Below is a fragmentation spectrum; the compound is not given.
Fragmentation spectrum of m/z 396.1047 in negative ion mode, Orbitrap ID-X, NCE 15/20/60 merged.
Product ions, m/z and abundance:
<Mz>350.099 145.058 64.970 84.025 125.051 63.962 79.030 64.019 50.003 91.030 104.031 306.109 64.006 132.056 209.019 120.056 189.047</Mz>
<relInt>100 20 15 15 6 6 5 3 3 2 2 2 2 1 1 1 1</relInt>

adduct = [M+HCOO]-
formula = C13H19F2N3O4S
smiles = Cc1nn(C)c(S(=O)(=O)N2CCCC(CC(=O)O)C2)c1C(F)F
